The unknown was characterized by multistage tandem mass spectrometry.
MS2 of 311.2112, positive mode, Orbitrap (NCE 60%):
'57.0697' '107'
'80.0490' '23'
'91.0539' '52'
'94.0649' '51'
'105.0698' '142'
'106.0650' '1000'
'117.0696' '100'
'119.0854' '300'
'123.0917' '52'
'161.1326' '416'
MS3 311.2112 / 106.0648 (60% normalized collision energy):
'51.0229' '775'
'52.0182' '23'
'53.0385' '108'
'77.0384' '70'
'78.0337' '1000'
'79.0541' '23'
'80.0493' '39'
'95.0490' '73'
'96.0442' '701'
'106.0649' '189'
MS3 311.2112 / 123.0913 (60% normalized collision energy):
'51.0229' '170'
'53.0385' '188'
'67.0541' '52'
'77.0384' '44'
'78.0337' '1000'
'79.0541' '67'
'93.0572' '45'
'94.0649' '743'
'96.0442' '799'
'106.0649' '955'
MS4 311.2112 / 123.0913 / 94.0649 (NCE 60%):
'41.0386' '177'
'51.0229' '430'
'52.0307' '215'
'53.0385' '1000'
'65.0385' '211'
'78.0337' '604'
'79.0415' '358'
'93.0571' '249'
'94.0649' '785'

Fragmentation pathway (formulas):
C20H27N2O+, minus C13H19NO gives C7H8N+
C20H27N2O+, minus C13H16O gives C7H11N2+, minus CH3N gives C6H8N+
What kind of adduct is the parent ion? [M+H]+
What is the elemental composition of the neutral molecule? C20H26N2O
Proposed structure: CC(C)Cc1ccc(C(C)C(=O)NCCc2ccccn2)cc1
